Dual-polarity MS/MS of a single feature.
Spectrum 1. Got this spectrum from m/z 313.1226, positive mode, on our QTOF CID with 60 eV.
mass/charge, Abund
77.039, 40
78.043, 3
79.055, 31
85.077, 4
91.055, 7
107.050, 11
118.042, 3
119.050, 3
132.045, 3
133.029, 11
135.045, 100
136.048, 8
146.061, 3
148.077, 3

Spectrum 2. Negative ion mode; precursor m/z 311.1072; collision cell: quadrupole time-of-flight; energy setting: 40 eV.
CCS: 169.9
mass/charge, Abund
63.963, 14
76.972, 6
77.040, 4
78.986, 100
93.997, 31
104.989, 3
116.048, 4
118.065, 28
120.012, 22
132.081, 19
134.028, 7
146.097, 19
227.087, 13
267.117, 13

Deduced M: 312.1153 from 313.1226 as [M+H]+, 312.1145 from 311.1072 as [M-H]-.
Molecular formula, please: C14H20N2O4S
Product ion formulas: from the [M+H]+ precursor, 135.045 C8H7O2+, 133.029 C8H5O2+, 107.050 C7H7O+, 79.055 C6H7+, 77.039 C6H5+
Annotated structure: CC1CN(Cc2ccccc2C(=O)O)CCN1S(C)(=O)=O
Compound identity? 2-{[(3R)-4-methanesulfonyl-3-methylpiperazin-1-yl]methyl}benzoic acid
